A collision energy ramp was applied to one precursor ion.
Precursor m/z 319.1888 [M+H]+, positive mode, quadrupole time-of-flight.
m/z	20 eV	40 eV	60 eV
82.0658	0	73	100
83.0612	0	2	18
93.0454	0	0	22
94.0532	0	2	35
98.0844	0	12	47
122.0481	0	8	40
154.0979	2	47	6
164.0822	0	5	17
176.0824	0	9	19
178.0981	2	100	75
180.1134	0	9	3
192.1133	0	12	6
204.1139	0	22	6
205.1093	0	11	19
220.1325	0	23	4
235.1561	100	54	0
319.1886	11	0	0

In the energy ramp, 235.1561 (C12H19N4O+) starts as the base peak and 82.0658 (C5H8N+) ends as it.
1. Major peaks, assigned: 235.1561 C12H19N4O+; 205.1093 C10H13N4O+; 204.1139 C11H14N3O+; 192.1133 C10H14N3O+; 178.0981 C9H12N3O+; 176.0824 C9H10N3O+; 164.0822 C8H10N3O+; 154.0979 C7H12N3O+
2. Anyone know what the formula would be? C15H22N6O2
3. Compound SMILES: COc1nc(C)nc(N2CCN(C)C(c3nc(C)no3)C2)c1C
